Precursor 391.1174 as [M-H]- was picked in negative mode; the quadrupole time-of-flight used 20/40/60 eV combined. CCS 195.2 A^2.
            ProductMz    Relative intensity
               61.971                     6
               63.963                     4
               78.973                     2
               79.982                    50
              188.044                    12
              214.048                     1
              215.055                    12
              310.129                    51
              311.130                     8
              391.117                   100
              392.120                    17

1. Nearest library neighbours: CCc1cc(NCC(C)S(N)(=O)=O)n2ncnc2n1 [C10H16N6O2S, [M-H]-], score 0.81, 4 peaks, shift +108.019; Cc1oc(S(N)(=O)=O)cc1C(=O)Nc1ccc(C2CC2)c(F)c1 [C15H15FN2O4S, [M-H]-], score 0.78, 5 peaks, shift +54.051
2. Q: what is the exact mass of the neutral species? 392.1242
3. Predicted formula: C14H19F3N6O2S
4. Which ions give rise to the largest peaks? 310.129 C14H15F3N5-; 215.055 C8H6F3N4-; 79.982 H2NO2S-; 63.963 O2S-; 61.971 NOS-
5. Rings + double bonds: 7
6. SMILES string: Cc1c(N2CCC(CS(N)(=O)=O)CC2)nn2c(C(F)(F)F)nnc2c1C
7. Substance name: {1-[7,8-dimethyl-3-(trifluoromethyl)-[1,2,4]triazolo[4,3-b]pyridazin-6-yl]piperidin-4-yl}methanesulfonamide
